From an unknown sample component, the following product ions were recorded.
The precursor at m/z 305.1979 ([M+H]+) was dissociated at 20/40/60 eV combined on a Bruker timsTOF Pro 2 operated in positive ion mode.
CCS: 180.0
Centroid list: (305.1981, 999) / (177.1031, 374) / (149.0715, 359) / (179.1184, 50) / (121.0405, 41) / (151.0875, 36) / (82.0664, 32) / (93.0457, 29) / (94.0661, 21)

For [M+H]+ the neutral molecule weighs 305.1979 - 1.0073 = 304.1906.
For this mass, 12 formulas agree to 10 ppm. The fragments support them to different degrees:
C9H24N10S 0.0 ppm, 14%
C16H24N4O2 +2.3 ppm, 100%
C11H25ClN8 +5.1 ppm, 97%
C9H21FN10O +7.4 ppm, 58%
Final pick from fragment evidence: C16H24N4O2, at +2.3 ppm, RDBE 7.
Main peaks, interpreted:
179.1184 C10H15N2O+, loss of C6H10N2O
177.1031 C10H13N2O+, loss of C6H12N2O
151.0875 C8H11N2O+, loss of C8H14N2O
149.0715 C8H9N2O+, loss of C8H16N2O
121.0405 C6H5N2O+, loss of C10H20N2O
Rough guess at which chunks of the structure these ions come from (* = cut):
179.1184 *C(=O)c1ccc(N(CC)CC)nc1
177.1031 *C(=O)c1ccc(N(CC)CC)nc1
Result: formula C16H24N4O2, SMILES CCN(CC)c1ccc(C(=O)N2CCC(C(N)=O)CC2)cn1
